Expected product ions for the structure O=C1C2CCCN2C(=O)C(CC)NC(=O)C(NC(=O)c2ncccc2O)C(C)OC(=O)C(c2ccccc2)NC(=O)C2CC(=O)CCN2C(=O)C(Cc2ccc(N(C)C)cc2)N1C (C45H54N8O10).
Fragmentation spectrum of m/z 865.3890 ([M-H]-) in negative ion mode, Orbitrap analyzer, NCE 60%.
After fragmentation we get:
66.034:45 81.034:69 94.029:628 119.025:49 122.025:56 127.087:37 133.040:39 137.035:57 150.056:46 159.056:46 161.072:26 177.067:999
